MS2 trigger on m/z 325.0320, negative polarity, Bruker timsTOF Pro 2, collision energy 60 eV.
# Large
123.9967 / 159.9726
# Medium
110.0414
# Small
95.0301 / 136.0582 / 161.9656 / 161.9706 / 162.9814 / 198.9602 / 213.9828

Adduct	[M-H]-
Formula	C15H13Cl2FN2O
Smiles	CC(Nc1ccc(F)cc1)C(=O)Nc1ccc(Cl)cc1Cl
Name	N-(2,4-dichlorophenyl)-2-[(4-fluorophenyl)amino]propanamide
